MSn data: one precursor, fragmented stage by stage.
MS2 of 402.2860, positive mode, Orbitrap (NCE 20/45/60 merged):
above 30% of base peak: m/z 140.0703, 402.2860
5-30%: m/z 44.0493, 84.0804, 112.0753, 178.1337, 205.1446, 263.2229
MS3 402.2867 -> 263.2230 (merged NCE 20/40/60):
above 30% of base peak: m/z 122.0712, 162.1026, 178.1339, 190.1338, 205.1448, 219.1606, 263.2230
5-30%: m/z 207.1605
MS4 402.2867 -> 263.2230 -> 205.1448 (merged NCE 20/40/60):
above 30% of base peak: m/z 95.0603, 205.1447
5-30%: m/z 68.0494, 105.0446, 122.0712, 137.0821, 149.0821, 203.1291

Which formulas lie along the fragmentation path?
C22H36N5O2+ -(C7H9NO2)-> C15H27N4+ -(C4H10)-> C11H17N4+
What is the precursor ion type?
[M+H]+
Top-ranked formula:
C22H35N5O2
Deduced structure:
Cc1cc(CN(CC(C)C)C(=O)C2CCN(C)C(=O)C2)nc(N2CCCCC2)n1
